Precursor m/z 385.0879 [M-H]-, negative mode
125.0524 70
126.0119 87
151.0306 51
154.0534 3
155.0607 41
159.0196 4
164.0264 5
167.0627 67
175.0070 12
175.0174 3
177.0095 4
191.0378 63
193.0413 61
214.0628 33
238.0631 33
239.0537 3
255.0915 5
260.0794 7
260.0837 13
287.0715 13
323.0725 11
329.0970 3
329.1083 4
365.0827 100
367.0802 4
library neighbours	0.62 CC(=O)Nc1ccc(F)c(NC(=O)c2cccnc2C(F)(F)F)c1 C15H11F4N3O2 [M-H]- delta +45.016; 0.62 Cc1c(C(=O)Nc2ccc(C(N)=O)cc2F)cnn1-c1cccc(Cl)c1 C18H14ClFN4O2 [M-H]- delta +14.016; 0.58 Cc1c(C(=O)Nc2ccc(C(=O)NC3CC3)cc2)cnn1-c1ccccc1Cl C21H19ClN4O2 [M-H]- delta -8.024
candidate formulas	C22H17F3OS (-0.1 ppm), C19H16ClFN4O2 (+1.5 ppm), C10H22Cl2F2N4O5 (+4.3 ppm), C12H19FN2O11 (-5.5 ppm); 180 CHNOPSFCl formulas within 10 ppm
formula	C19H16ClFN4O2
fragments	365.0827 C19H14ClN4O2-; 167.0627 C8H8FN2O-; 125.0524 C6H6FN2-
neutral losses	FH (hydrogen fluoride) to 365.0827
rdbe	13
smiles	CC(=O)Nc1ccc(F)c(NC(=O)c2cnn(-c3ccccc3Cl)c2C)c1
instrument	Bruker timsTOF Pro 2
collision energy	40 eV
ccs	197.2
